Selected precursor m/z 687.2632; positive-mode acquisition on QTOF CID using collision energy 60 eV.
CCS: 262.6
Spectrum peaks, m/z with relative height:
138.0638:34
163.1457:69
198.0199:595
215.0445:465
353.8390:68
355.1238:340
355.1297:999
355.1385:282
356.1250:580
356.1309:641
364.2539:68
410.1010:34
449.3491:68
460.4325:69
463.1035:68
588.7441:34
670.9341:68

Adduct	[2M+Na]+
Neutral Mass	332.1372
Formula	C17H20N2O5
Fragments	215.0445 C11H7N2O3+; 198.0199 C11H4NO3+
Smiles	C1CC(NC(=O)c2ccc3c(c2)NC(=O)CO3)(C(=O)O)CCC1C
